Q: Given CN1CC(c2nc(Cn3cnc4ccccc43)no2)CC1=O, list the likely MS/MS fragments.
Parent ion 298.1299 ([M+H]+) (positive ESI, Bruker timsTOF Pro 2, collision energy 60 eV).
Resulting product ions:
strong (>30%): 118.053 119.061 131.061
medium (5-30%): 77.039 91.042 104.050 158.072 174.067
